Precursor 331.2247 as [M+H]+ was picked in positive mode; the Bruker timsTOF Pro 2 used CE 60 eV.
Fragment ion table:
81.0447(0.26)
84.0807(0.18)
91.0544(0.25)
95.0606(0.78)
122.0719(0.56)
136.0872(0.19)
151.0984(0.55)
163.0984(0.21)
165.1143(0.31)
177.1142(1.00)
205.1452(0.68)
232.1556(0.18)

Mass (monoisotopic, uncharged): 330.2168
Elemental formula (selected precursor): C17H27N6O+
Which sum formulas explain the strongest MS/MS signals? 205.1452 C11H17N4+, 177.1142 C9H13N4+, 151.0984 C7H11N4+, 122.0719 C6H8N3+, 95.0606 C5H7N2+
Which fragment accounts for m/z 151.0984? C7H11N4+
Interpret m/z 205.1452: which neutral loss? C6H10N2O
Peaks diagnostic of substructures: 84.0807 = tetrahydropyridinium (piperidine type)
Molecular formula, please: C17H26N6O
Determine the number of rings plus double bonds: 8
Groups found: aniline nitrogen; piperidine; pyrimidine
Structure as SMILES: Cc1cc(N2CCCC(c3nc(C)no3)C2)nc(N(C)C(C)C)n1
